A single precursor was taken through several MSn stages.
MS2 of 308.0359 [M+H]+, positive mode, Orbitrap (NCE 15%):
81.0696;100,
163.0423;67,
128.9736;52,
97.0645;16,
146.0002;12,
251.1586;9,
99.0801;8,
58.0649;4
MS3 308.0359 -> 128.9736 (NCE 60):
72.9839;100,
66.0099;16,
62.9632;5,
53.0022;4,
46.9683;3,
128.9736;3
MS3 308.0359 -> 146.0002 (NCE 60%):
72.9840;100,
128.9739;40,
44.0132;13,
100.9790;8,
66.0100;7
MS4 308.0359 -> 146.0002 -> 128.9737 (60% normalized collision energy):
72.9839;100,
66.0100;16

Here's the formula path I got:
C11H15ClNO5S+ -(C6H13NO3S)-> C5H2ClO2+
C11H15ClNO5S+ -(C6H10O3S)-> C5H5ClNO2+ -(H3N)-> C5H2ClO2+
Question: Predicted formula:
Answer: C11H14ClNO5S
Question: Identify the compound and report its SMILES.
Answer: O=C(NS(=O)(=O)CC1CCCCO1)c1ccc(Cl)o1
